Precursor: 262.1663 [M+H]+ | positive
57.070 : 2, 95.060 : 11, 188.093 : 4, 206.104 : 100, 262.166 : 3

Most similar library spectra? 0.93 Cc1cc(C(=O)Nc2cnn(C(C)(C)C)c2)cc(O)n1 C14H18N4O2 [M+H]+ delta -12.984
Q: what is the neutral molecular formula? C13H19N5O
Interpreted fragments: 206.104 C9H12N5O+, 188.093 C9H10N5+, 95.060 C5H7N2+
What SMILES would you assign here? Cc1cnn(CC(=O)Nc2cnn(C(C)(C)C)c2)c1
Compound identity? N-(1-tert-butyl-1H-pyrazol-4-yl)-2-(4-methyl-1H-pyrazol-1-yl)acetamide
Which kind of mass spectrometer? Orbitrap ID-X
Which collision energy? 20% (normalized)
